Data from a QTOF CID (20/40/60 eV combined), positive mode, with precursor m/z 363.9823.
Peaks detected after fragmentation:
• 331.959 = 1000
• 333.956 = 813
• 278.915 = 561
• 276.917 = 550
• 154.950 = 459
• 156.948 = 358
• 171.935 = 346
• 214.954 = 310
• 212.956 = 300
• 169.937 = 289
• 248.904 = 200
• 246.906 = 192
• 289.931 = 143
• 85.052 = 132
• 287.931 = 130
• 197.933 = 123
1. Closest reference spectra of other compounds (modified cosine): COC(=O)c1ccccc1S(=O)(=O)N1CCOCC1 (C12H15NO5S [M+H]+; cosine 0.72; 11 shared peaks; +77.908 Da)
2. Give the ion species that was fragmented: [M+H]+
3. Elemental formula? C12H14BrNO5S
4. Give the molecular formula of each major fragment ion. 331.959 C11H11BrNO4S+, 287.931 C9H7BrNO3S+, 276.917 C8H6BrO4S+, 246.906 C7H4BrO3S+, 169.937 C6H3BrO+, 154.950 C6H4Br+, 85.052 C4H7NO+
5. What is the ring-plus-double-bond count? 6
6. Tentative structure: COC(=O)c1cc(Br)ccc1S(=O)(=O)N1CCOCC1
